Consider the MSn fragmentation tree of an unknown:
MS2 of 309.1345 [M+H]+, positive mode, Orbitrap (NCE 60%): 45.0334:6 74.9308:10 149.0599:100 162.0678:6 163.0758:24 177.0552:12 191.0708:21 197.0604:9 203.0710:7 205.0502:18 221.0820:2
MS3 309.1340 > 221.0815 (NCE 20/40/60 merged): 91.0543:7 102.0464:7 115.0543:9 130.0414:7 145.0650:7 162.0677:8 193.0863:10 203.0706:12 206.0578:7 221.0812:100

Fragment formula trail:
C16H21O6+ -(C4H8O2)-> C12H13O4+
FORMULA: C16H20O6
CLASS: Phenylpropanoids and polyketides > Isocoumarins and derivatives
SMILES: COc1cc(OC)c2c(=O)oc(CC(O)CC(C)O)cc2c1
